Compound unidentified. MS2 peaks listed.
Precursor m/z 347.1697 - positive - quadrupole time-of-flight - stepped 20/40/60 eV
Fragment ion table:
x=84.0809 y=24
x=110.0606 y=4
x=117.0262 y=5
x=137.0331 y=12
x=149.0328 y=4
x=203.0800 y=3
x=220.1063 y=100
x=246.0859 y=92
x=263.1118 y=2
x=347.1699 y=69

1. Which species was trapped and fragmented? [M+H]+
2. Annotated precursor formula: C15H22F3N4O2+
3. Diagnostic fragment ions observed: 84.0809 = tetrahydropyridinium (piperidine type)
4. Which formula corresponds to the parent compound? C15H21F3N4O2
5. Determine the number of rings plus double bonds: 6
6. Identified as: N-(oxan-4-yl)-4-[3-(trifluoromethyl)-1H-pyrazol-1-yl]piperidine-1-carboxamide
7. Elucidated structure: O=C(NC1CCOCC1)N1CCC(n2ccc(C(F)(F)F)n2)CC1
